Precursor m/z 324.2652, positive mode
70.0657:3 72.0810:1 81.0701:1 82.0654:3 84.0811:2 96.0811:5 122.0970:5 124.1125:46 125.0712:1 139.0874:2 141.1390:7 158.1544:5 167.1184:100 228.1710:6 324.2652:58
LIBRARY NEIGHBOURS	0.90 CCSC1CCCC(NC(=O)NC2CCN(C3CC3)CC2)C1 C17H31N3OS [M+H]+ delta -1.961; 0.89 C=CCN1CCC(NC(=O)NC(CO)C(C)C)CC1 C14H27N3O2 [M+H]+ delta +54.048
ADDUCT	[M+H]+
NEUTRAL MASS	323.2573
FORMULA	C18H33N3O2
SMILES	O=C(NCCOC1CCCCCC1)NC1CCN(C2CC2)CC1
NAME	1-[2-(cycloheptyloxy)ethyl]-3-(1-cyclopropylpiperidin-4-yl)urea
INSTRUMENT	Bruker timsTOF Pro 2
COLLISION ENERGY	20/40/60 eV combined
CCS	182.9
